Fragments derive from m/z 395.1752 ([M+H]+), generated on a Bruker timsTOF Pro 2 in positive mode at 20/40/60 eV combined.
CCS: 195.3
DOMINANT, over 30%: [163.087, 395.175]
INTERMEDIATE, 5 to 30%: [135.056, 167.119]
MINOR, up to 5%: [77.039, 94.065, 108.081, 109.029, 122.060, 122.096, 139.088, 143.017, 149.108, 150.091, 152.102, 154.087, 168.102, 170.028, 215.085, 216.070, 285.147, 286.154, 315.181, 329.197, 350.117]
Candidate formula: C18H26N4O4S. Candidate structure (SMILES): C1N(C(=O)c2cc(C3CC3)n(CC)n2)CC12C(C(=O)N(C)C)CCS2(=O)=O.
